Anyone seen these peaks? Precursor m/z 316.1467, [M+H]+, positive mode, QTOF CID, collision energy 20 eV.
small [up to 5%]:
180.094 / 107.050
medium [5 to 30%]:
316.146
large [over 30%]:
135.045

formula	C17H18FN3O2
precursor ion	C17H19FN3O2+
groups	amide; phenol; benzene ring; pyridine; piperazine; aryl fluoride
smiles	Cc1ccc(C(=O)N2CCN(c3ccc(F)cn3)CC2)cc1O
name	5-[4-(5-fluoropyridin-2-yl)piperazine-1-carbonyl]-2-methylphenol
